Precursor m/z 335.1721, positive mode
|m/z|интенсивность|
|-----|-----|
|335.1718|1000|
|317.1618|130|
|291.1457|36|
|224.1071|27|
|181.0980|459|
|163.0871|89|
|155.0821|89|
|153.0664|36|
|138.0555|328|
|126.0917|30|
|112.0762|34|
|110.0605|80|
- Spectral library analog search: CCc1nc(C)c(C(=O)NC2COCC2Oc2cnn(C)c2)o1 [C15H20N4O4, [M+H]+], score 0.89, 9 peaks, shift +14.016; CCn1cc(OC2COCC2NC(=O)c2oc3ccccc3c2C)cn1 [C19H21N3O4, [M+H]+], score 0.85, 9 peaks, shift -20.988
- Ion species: [M+H]+
- Formula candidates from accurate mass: C16H22N4O4 (+2.1 ppm), C16H22F4N2O (-6.0 ppm), C11H20F2N8O2 (-8.7 ppm); 33 CHNOPSFCl formulas within 10 ppm
- State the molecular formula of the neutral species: C16H22N4O4
- Structure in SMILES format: CCc1nc(C)c(C(=O)NC2COCC2Oc2cnn(CC)c2)o1
- MS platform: Bruker timsTOF Pro 2
- Energy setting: 20 eV
- CCS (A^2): 180.6
